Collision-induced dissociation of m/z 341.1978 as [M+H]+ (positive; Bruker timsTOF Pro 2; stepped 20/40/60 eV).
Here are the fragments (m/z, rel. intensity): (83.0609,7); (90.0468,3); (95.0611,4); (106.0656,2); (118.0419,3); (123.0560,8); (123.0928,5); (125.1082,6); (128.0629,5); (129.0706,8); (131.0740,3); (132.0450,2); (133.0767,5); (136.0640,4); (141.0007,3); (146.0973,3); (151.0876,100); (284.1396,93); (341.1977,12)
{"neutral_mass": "340.1899", "precursor_ion": "C19H25N4O2+", "formula": "C19H24N4O2", "groups": "amide; benzene ring; pyrazole", "smiles": "C1(NC(=O)c2ccc(CNC(=O)c3c(C)n[nH]c3C(C)C)cc2)CC1"}
